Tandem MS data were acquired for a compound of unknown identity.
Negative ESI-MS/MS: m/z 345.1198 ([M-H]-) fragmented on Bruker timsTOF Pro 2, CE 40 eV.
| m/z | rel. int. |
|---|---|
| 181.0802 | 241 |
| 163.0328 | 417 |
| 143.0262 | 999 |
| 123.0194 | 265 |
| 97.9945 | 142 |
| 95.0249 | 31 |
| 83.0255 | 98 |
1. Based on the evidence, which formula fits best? C14H20F2N4O2S
2. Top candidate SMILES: O=C(CNC(=O)Nc1ncc(C2CCCCC2)s1)NCC(F)F
